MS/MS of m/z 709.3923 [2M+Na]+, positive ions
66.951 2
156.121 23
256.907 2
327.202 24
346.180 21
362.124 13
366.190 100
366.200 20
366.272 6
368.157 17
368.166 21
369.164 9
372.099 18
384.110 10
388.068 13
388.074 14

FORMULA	C18H25N5O2
FRAGMENTS	366.190 C18H25N5NaO2+
NAME	2-(2-hydroxypropan-2-yl)-N-{1-[4-(1H-1,2,3-triazol-1-yl)phenyl]ethyl}pyrrolidine-1-carboxamide
SMILES	CC(NC(=O)N1CCCC1C(C)(C)O)c1ccc(-n2ccnn2)cc1
INSTRUMENT	Bruker timsTOF Pro 2
COLLISION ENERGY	40 eV
CCS	252.9
